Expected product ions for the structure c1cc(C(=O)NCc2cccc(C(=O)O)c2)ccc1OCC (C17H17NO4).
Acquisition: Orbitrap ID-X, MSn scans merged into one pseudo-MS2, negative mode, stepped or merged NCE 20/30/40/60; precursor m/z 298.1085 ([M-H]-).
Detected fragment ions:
ProductMz|Relative intensity
41.9983|0.14
65.0396|0.07
92.0268|0.10
93.0345|0.98
104.0507|0.02
118.0299|0.02
135.0326|0.04
164.0717|0.08
210.0926|0.28
226.0874|1.00
298.1086|0.30
